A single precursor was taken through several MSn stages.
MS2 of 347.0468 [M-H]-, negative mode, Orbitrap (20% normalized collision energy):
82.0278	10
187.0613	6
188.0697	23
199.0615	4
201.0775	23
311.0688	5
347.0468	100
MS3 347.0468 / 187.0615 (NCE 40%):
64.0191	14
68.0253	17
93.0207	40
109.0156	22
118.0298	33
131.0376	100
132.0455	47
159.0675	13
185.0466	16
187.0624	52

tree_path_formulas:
C16H13Cl2N4O-, minus C7H6Cl2 gives C9H7N4O-
Formula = C16H14Cl2N4O
Smiles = c1(Cl)cc(Cl)ccc1COc1cccc(CNc2ncn[nH]2)c1
